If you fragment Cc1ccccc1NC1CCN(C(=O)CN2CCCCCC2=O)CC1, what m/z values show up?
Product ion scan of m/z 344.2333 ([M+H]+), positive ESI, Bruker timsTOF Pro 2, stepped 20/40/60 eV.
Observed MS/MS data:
154.0869:999
126.0919:691
98.0968:525
344.2329:37
125.0157:30
Ion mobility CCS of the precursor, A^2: 178.2
